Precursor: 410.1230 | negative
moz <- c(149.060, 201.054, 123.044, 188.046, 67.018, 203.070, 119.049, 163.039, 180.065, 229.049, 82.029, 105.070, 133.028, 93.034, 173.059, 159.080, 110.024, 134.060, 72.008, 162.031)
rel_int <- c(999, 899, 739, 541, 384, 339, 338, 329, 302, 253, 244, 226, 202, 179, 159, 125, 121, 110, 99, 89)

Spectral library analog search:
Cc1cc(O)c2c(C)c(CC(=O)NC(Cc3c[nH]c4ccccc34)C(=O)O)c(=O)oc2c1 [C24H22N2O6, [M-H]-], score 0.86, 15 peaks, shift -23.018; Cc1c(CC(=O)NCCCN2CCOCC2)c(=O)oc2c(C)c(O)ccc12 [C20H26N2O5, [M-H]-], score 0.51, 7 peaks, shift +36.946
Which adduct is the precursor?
[M-H]-
Which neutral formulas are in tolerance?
C17H22ClN5O5 (-1.6 ppm), C11H25F3N5O4PS (-3.5 ppm), C22H21NO7 (-3.7 ppm); 81 CHNOPSFCl formulas within 5 ppm
Deduce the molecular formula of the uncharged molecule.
C22H21NO7
Write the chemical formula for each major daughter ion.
229.049 C13H9O4-, 203.070 C12H11O3-, 201.054 C12H9O3-, 188.046 C11H8O3-, 180.065 C9H10NO3-, 163.039 C9H7O3-, 149.060 C9H9O2-, 119.049 C8H7O-
Lost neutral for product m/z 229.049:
C9H11NO3
Compound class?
Amino acids, peptides, and analogues
Resolved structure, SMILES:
c1cc(O)ccc1CC(NC(=O)Cc1c(C)c2c(O)cc(C)cc2oc1=O)C(=O)O
Compound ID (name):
EiM07-29502
Instrument:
Orbitrap ID-X
CE:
NCE 60
